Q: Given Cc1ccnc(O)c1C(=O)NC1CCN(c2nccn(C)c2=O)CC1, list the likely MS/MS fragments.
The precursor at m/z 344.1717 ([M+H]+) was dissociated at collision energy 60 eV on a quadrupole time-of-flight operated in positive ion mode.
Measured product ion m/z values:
peak 80.050 46 C5H6N+, peak 81.044 4 C4H5N2+, peak 83.060 18 C4H7N2+, peak 95.060 5 C5H7N2+, peak 108.045 8 C6H6NO+, peak 109.040 14 C5H5N2O+, peak 110.072 8 C5H8N3+, peak 111.055 48 C5H7N2O+, peak 125.059 5, peak 126.066 4 C5H8N3O+, peak 136.040 63 C7H6NO2+, peak 138.066 100 C6H8N3O+, peak 150.067 10 C7H8N3O+, peak 162.067 5 C8H8N3O+, peak 164.082 33 C8H10N3O+, peak 192.118 3
